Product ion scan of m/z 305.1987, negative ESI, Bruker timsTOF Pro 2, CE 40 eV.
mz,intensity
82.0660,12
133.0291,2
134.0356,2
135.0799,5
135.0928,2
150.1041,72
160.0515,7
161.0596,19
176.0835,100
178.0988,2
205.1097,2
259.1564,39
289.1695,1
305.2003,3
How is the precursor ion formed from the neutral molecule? [M-H]-. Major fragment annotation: 259.1564 C14H19N4O-, 176.0835 C9H10N3O-, 150.1041 C8H12N3-. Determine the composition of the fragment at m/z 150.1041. C8H12N3-. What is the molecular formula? C16H26N4O2. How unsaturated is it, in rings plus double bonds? 6. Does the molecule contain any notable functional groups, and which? urea; piperidine; pyrimidine. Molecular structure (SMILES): CC(C)(C)c1ncc(NC(=O)N2CCCC(OCC)C2)cn1.
